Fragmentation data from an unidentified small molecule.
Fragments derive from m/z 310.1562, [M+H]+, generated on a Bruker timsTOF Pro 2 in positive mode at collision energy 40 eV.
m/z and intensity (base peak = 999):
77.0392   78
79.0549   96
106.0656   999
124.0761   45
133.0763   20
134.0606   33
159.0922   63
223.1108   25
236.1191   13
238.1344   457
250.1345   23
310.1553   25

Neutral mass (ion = [M+H]+): 310.1562 - 1.0073 = 309.1489 Da.
10 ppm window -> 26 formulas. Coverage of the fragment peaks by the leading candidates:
C9H21FN7O2P +3.5 ppm, 96%
C18H19N3O2 +3.9 ppm, 100%
C8H17F2N9O2 +5.2 ppm, 97%
C13H17F2N7 -7.8 ppm, 96%
C11H16FN9O +8.9 ppm, 100%
Candidate C18H19N3O2 preferred (+3.9 ppm, RDBE 11); candidates such as C11H16FN9O achieve the same coverage only with more heteroatom kinds.
Fragment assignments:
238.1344 C15H16N3+, loss of C3H4O2
159.0922 C10H11N2+, loss of C8H9NO2
106.0656 C7H8N+, loss of C11H12N2O2
79.0549 C6H7+, loss of C12H13N3O2
77.0392 C6H5+, loss of C12H15N3O2; phenyl
Interpreted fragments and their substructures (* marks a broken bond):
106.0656 *c1cc(C)c(C)cn1
79.0549 *c1ccccc1*
77.0392 *c1ccccc1*
Structure: Cc1cnc(C(=O)N2CCC(=O)N(C)c3ccccc32)cc1C (C18H19N3O2).
